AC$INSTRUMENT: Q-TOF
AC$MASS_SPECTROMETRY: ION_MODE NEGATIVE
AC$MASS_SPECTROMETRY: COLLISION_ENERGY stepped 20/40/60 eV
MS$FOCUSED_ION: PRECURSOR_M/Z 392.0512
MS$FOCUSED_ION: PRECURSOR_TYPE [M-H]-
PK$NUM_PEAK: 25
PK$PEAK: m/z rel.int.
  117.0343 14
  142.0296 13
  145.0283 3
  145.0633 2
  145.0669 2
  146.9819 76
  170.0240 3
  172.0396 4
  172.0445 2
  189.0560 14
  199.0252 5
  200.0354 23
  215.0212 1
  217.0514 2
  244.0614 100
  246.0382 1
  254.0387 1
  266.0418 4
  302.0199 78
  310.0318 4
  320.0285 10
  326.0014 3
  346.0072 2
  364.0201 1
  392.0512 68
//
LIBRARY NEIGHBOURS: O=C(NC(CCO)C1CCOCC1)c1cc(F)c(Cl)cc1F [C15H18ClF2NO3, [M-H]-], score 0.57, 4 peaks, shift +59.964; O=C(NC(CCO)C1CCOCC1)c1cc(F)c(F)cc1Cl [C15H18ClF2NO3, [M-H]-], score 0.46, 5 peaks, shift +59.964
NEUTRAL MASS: 393.0579
FORMULA: C19H14ClF2NO4
FRAGMENTS: 302.0199 C16H7ClF2NO-; 244.0614 C13H10NO4-; 146.9819 C6H2ClF2-
RDBE: 12
GROUPS: ester; amide; benzene ring; furan; aryl fluoride; aryl chloride
SMILES: CCOC(=O)c1oc2ccccc2c1CNC(=O)c1cc(F)c(F)cc1Cl
